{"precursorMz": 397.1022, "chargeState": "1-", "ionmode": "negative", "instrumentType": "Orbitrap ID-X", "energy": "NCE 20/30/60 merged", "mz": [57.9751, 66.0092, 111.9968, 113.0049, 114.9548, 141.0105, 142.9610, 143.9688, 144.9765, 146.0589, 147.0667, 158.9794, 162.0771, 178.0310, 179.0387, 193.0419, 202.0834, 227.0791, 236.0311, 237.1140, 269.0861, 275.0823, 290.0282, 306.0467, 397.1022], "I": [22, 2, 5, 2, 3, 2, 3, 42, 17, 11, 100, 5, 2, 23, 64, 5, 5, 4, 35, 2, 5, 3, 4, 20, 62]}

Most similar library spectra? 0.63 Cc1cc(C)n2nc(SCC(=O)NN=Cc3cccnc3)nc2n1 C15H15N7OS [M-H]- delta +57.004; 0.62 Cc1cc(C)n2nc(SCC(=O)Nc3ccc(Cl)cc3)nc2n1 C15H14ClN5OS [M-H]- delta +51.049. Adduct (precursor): [M-H]-. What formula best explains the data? C17H18N8S2. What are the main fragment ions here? 306.0467 C10H10N8S2-; 236.0311 C10H10N3S2-; 179.0387 C7H7N4S-; 178.0310 C7H6N4S-; 147.0667 C7H7N4-; 146.0589 C7H6N4-; 144.9765 C3H3N3S2-; 143.9688 C3H2N3S2-. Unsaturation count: 13. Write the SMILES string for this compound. Cc1cc(C)n2nc(SCc3nnc(SCc4ccccc4)n3N)nc2n1.
